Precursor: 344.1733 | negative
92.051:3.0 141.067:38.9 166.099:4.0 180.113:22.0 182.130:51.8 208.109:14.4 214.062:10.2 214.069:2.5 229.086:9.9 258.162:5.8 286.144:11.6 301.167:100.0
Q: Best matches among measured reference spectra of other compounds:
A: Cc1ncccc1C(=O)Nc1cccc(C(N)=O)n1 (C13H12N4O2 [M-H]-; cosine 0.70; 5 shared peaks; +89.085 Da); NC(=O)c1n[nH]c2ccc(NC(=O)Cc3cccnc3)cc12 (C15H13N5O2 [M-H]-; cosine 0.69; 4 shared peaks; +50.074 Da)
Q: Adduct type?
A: [M-H]-
Q: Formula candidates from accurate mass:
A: C17H23N5O3 (+1.4 ppm), C14H24FN5O4 (-1.9 ppm), C14H30ClF2N3S (-3.3 ppm), C16H28ClN3O3 (-3.9 ppm), C12H29FN3O5P (-6.7 ppm); 37 CHNOPSFCl formulas within 10 ppm
Q: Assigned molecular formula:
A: C17H23N5O3
Q: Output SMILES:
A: Cc1c(NC(=O)C(NC(N)=O)C(C)C)c(=O)n(-c2ccccc2)n1C
Q: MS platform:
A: Bruker timsTOF Pro 2
Q: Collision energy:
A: 20 eV
Q: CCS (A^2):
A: 189.6
